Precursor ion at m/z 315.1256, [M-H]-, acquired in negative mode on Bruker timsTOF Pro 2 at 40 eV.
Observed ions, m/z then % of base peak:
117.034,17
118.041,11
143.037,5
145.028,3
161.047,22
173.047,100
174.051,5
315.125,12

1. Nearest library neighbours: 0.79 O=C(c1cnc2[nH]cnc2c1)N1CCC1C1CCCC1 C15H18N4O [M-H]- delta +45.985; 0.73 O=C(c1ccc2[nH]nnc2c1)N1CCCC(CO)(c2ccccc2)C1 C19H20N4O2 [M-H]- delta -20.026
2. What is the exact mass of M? 316.1324
3. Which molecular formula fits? C19H16N4O
4. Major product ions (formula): 173.047 C8H5N4O-, 161.047 C7H5N4O-, 118.041 C6H4N3-
5. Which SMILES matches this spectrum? O=C(NCCc1cccc2ccccc12)c1cnc2[nH]cnc2c1
